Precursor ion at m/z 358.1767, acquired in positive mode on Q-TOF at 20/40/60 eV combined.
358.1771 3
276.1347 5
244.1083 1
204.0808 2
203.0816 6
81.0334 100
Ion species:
[M+H]+
Mass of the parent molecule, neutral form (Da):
357.1689
Which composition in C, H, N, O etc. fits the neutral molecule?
C19H23N3O4
Peak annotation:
276.1347 C14H18N3O3+, 203.0816 C11H11N2O2+, 81.0334 C5H5O+
Any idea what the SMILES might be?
CCCc1noc2nc(C)cc(C(=O)N(CCOC)Cc3ccco3)c12
